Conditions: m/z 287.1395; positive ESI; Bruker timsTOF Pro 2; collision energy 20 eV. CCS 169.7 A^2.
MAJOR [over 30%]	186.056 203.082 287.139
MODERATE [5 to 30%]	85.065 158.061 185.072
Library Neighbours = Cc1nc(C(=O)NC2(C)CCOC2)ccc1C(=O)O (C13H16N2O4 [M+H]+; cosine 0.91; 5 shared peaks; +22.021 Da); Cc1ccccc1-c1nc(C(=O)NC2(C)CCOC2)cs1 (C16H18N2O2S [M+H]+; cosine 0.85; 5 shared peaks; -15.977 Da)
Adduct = [M+H]+
Candidate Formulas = C16H18N2O3 (+1.7 ppm), C10H19N6O2P (+5.3 ppm), C16H18F4 (-7.8 ppm); 31 CHNOPSFCl formulas within 10 ppm
Formula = C16H18N2O3
Groups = amide, methoxy, benzene ring, pyridine
Smiles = COc1ccc2nc(C(=O)NC3(C)CCOC3)ccc2c1
Name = 6-methoxy-N-(3-methyloxolan-3-yl)quinoline-2-carboxamide
